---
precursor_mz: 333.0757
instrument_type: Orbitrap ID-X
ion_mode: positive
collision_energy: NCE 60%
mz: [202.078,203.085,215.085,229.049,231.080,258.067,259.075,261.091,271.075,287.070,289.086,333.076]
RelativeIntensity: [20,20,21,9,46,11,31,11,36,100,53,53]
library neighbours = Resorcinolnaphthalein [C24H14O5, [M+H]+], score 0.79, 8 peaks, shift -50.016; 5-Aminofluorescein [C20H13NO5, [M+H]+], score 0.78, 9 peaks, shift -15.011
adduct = [M+H]+
neutral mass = 332.0685
formula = C20H12O5
fragments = 289.086 C19H13O3+; 287.070 C19H11O3+; 271.075 C19H11O2+
class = 1-benzopyrans
name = fluorescein
smiles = O=C1OC2(c3ccc(O)cc3Oc3cc(O)ccc32)c2ccccc21
